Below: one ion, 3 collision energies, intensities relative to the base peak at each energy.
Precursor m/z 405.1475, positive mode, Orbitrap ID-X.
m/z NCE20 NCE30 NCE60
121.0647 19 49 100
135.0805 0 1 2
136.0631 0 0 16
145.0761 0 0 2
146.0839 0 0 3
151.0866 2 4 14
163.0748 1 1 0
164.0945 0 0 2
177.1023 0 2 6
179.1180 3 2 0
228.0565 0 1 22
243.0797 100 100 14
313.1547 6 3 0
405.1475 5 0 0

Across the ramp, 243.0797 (C10H15N2O3S+) is the base peak at the low end and 121.0647 (C8H9O+) at the high end.
Question: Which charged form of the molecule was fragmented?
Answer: [M+H]+
Question: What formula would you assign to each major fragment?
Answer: 243.0797 C10H15N2O3S+, 228.0565 C9H12N2O3S+, 151.0866 C8H11N2O+, 136.0631 C7H8N2O+, 121.0647 C8H9O+
Question: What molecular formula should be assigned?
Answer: C20H24N2O5S
Question: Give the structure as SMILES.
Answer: COc1ccc(CCC(=O)Nc2cc(N3CCCS3(=O)=O)ccc2OC)cc1
